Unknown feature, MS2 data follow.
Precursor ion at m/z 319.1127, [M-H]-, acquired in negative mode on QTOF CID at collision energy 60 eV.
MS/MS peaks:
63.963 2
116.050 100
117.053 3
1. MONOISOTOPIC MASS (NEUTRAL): 320.1195
2. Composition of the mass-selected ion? C16H19N2O3S-
3. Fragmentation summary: 116.050 C8H6N-
4. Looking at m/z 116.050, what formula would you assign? C8H6N-
5. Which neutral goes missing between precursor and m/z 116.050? C8H13NO3S
6. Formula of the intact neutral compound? C16H20N2O3S
7. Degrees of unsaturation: 8
8. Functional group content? amide; sulfone; benzene ring; indole
9. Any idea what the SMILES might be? O=C(NCCC1CCS(=O)(=O)CC1)c1cc2ccccc2[nH]1
